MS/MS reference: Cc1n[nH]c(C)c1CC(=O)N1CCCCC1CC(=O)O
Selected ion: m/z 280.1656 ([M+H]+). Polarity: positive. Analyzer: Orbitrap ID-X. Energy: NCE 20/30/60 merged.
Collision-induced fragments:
109.0757 100
144.1019 89
84.0805 83
280.1660 53
220.1447 17
68.0492 11
262.1554 7
69.0570 5
137.0708 4
155.0815 4
56.0493 3
42.0338 2
